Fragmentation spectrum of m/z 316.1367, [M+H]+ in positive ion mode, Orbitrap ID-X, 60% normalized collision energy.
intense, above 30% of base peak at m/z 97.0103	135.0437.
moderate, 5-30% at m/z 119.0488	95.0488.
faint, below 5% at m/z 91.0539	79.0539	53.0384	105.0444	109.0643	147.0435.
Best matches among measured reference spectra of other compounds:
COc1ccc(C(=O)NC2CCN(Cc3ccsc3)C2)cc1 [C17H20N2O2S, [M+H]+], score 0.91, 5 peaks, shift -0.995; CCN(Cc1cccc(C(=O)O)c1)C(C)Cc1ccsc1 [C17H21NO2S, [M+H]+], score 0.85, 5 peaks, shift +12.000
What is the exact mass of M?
315.1293
Proposed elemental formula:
C18H21NO2S
Product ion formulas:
119.0488 C8H7O+; 97.0103 C5H5S+; 95.0488 C6H7O+
Proposed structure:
C(c1cccs1)N(C(=O)c1ccccc1C)C1CCOCC1
